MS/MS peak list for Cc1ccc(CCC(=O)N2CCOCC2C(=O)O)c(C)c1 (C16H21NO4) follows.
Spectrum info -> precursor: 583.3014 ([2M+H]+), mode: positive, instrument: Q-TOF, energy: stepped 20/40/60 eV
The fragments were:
mz           rel. int.
-------------------------
117.071      85
119.086      29
132.067      100
292.156      98
